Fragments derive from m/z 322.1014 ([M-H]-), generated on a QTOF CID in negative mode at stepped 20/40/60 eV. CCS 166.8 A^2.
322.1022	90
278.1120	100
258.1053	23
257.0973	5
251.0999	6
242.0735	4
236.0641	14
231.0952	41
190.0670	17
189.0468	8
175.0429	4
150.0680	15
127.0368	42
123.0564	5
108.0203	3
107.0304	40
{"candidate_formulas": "C8H21ClF2N5O2P (-0.8 ppm), C10H13N9O4 (-1.2 ppm), C15H15F2N3O3 (+1.6 ppm), C11H19F5NO2P (+4.1 ppm); 56 CHNOPSFCl formulas within 10 ppm", "formula": "C15H15F2N3O3", "groups": "carboxylic acid; amide; benzene ring; pyrazole; aryl fluoride", "smiles": "Cc1cc(F)c(C(=O)Nc2cnn(C(C)(C)C(=O)O)c2)cc1F"}
